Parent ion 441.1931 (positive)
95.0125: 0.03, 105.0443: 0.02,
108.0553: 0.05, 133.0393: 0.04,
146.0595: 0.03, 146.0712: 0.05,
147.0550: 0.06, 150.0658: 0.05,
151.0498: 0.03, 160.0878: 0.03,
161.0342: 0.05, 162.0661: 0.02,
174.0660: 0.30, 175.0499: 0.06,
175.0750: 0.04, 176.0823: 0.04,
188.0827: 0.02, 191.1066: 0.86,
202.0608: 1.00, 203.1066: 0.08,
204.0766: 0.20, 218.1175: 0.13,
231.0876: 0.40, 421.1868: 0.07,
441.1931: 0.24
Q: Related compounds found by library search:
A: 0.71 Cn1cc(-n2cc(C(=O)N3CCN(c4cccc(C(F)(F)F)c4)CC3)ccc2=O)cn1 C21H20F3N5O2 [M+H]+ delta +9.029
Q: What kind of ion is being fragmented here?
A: [M+H]+
Q: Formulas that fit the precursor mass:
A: C15H26F6N4O4 (0.0 ppm), C23H25FN4O4 (-0.4 ppm), C23H33FO3S2 (+0.7 ppm), C18H26ClFN8O2 (+1.6 ppm); 87 CHNOPSFCl formulas within 5 ppm
Q: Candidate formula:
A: C23H25FN4O4
Q: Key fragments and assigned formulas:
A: 231.0876 C11H11N4O2+; 202.0608 C10H8N3O2+; 191.1066 C12H15O2+
Q: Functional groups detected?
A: amide, methoxy, benzene ring, pyridine, piperidine, pyrazole
Q: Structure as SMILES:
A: O(C)c1cc(OC)cc(C2(F)CCN(C(=O)c3ccc(=O)n(-c4cnn(C)c4)c3)CC2)c1
Q: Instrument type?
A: Orbitrap ID-X
Q: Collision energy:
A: stepped or merged NCE 20/45/60
